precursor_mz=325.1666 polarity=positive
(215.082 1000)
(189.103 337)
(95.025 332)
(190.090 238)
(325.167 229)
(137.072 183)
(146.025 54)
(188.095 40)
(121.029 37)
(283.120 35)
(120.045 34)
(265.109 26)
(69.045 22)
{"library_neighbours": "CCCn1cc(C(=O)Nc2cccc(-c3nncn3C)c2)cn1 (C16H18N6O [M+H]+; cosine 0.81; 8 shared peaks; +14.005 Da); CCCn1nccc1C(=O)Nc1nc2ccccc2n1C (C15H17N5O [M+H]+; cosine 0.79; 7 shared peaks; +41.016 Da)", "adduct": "[M+H]+", "candidate_formulas": "C18H20N4O2 (+2.2 ppm), C14H25FO7 (+2.8 ppm), C12H22F2N4O4 (-4.9 ppm); 34 CHNOPSFCl formulas within 10 ppm", "formula": "C18H20N4O2", "smiles": "Cc1nc(-c2ccc(NC(=O)c3ccn(C(C)C)n3)cc2)oc1C", "instrument": "Bruker timsTOF Pro 2", "collision_energy": "40 eV", "ccs": "188.3"}
